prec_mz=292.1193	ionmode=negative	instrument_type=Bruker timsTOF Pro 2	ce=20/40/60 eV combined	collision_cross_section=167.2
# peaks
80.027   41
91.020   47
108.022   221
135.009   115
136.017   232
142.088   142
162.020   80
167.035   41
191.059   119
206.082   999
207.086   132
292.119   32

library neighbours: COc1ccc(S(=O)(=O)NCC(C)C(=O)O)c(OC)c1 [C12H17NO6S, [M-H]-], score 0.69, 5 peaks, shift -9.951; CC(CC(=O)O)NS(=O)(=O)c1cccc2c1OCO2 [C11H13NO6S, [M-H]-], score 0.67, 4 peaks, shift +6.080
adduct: [M-H]-
formula: C15H19NO5
fragments: 206.082 C11H12NO3-, 191.059 C10H9NO3-, 142.088 C7H12NO2-, 136.017 C7H4O3-, 108.022 C6H4O2-
smiles: COc1ccc(C(=O)N(CC(C)C(=O)O)C2CC2)c(O)c1
